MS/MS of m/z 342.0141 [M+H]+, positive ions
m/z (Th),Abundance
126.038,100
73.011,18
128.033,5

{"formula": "C13H12ClN3O2S2", "groups": "nitrile; sulfonamide; benzene ring; thiazole; aryl chloride", "smiles": "Clc1ccc(C#N)c(S(=O)(=O)NC(C)c2ncc(C)s2)c1", "name": "5-chloro-2-cyano-N-[1-(5-methyl-1,3-thiazol-2-yl)ethyl]benzene-1-sulfonamide", "instrument": "Bruker timsTOF Pro 2", "collision_energy": "40 eV", "ccs": "170.1"}
